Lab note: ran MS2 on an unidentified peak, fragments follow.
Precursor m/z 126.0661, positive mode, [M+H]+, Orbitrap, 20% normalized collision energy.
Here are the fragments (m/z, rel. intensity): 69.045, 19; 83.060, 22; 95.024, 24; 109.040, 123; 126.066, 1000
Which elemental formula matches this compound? C5H7N3O. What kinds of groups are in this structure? methoxy, aniline nitrogen, pyrimidine. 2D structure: COc1nccc(N)n1. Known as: 2-methoxypyrimidin-4-amine.
